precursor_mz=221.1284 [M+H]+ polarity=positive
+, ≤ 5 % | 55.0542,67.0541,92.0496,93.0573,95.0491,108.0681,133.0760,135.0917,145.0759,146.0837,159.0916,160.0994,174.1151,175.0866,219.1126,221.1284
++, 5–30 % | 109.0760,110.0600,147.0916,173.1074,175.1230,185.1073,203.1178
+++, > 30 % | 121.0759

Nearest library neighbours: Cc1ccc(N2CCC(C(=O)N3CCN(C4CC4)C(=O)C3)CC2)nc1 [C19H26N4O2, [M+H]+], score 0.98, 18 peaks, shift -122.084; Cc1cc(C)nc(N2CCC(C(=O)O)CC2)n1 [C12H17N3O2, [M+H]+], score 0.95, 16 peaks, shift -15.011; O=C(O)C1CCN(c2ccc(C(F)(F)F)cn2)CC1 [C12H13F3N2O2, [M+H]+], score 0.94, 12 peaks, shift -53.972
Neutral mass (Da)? 220.1212
Which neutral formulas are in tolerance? C12H16N2O2 (-0.2 ppm), C7H17ClN6 (+3.6 ppm)
What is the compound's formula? C12H16N2O2
Label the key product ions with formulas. 203.1178 C12H15N2O+; 175.1230 C11H15N2+; 173.1074 C11H13N2+; 147.0916 C9H11N2+; 121.0759 C7H9N2+
Losses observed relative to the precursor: H2O (water) to 203.1178, CH2O2 (formic acid (or H2O + CO)) to 175.1230
Functional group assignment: carboxylic acid; pyridine; piperidine
Write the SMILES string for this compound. Cc1ccc(N2CCC(C(=O)O)CC2)nc1
MS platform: Orbitrap ID-X
Collision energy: NCE 45
